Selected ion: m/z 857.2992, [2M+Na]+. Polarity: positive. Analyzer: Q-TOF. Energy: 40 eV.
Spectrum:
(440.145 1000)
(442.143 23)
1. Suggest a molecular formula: C21H27N3O2S2
